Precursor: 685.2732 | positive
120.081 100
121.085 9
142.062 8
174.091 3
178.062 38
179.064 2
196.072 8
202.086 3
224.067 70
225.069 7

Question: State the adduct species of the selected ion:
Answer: [2M+H]+
Question: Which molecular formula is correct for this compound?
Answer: C17H18N4O4
Question: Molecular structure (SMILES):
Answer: Cc1ccc(N2CC(C(=O)Nc3ccn(CC(=O)O)n3)CC2=O)cc1
Question: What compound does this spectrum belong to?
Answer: 2-{3-[1-(4-methylphenyl)-5-oxopyrrolidine-3-amido]-1H-pyrazol-1-yl}acetic acid
Question: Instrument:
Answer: Bruker timsTOF Pro 2
Question: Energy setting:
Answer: 60 eV
Question: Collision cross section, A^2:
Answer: 249.9
